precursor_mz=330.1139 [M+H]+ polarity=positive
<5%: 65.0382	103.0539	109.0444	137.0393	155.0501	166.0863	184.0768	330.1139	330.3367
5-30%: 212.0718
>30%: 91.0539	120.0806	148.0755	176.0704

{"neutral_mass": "329.1063", "formula": "C18H16FNO4", "fragments": "176.0704 C10H10NO2+, 148.0755 C9H10NO+, 91.0539 C7H7+", "name": "2-(4-fluorophenyl)-2-oxoethyl [(phenylacetyl)amino]acetate", "smiles": "O=C(Cc1ccccc1)NCC(=O)OCC(=O)c1ccc(F)cc1", "instrument": "Orbitrap ID-X", "collision_energy": "merged NCE 15/20/60"}
